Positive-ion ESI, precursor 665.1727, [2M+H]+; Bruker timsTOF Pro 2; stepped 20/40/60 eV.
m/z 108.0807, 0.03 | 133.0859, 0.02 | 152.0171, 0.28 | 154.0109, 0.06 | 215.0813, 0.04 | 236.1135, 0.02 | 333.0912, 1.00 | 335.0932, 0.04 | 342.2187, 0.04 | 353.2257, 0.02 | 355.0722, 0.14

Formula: C16H16N2O4S
Precursor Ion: C32H33N4O8S2+
Fragments: 152.0171 C7H6NOS+
Smiles: Cc1cc(OCC(=O)O)ccc1NC(=O)c1csc(C2CC2)n1
